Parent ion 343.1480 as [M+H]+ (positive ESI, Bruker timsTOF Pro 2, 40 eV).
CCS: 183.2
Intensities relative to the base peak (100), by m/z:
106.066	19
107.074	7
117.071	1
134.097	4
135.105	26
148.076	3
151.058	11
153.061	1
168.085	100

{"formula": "C19H22N2O2S", "smiles": "CC(=O)Nc1ccc(CC(=O)Nc2sc3c(c2C)CCCC3)cc1", "name": "2-(4-acetamidophenyl)-N-(3-methyl-4,5,6,7-tetrahydro-1-benzothiophen-2-yl)acetamide"}
